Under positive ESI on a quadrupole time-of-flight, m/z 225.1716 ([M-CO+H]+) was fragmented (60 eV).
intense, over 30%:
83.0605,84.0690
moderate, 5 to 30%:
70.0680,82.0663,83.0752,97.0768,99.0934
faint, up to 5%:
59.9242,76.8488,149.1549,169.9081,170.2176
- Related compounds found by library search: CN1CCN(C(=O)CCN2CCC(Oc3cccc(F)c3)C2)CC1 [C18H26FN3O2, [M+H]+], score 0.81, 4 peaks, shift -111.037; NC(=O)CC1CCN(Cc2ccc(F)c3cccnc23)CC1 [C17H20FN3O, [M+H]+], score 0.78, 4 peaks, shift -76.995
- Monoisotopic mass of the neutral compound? 252.1586
- Which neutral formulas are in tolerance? C9H21FN4O3 (-2.1 ppm), C12H20N4O2 (+2.4 ppm), C11H25ClN2O2 (-4.8 ppm), C7H21ClN8 (+5.8 ppm), C11H24O6 (+7.7 ppm); 6 CHNOPSFCl formulas within 10 ppm
- Formula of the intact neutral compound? C12H20N4O2
- Can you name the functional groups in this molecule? lactam, tertiary amine, piperazine
- Compound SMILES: CC1C(=O)NCCN1Cc1nnc(C(C)(C)C)o1
- Exam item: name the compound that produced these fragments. 4-[(5-tert-butyl-1,3,4-oxadiazol-2-yl)methyl]-3-methylpiperazin-2-one
